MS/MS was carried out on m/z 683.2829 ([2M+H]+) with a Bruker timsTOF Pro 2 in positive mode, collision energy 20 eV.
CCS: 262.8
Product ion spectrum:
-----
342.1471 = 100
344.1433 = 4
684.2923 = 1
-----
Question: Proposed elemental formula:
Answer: C18H19N3O4
